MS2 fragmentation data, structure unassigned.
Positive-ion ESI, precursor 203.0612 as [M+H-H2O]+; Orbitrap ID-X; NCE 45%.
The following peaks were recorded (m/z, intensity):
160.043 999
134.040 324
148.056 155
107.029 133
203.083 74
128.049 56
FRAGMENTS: 160.043 C9H5FN2+
FORMULA: C11H9FN2O2
RDBE: 8
GROUPS: carboxylic acid; benzene ring; pyrazole; aryl fluoride
SMILES: Cc1cc(C(=O)O)nn1-c1ccc(F)cc1
